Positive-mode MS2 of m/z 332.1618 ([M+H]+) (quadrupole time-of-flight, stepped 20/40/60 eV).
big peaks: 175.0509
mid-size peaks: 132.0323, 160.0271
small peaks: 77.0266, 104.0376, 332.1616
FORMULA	C17H21N3O4
SMILES	CCOC(=O)C1CCCN(C(=O)c2cnn3cccc(OC)c23)C1
